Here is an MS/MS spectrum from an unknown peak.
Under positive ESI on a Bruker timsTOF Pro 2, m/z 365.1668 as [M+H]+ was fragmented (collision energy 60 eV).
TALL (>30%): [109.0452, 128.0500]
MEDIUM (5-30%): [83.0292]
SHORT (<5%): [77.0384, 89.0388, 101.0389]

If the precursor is [M+H]+, then M = 365.1668 - 1.0073 = 364.1595 Da.
Formula: C22H21FN2O2, +2.2 ppm, RDBE 13 (one of 75 candidates at 10 ppm).
Diagnostic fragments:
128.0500 C9H6N+, loss of C13H16FNO2
109.0452 C7H6F+, loss of C15H16N2O2; fluorobenzyl
Fragments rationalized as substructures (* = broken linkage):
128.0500 *c1ccc2ccccc2n1
109.0452 *Cc1cccc(F)c1
It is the C22H21FN2O2 compound drawn as O=C(c1ccc2ccccc2n1)N(Cc1cccc(F)c1)CC1CCCO1.
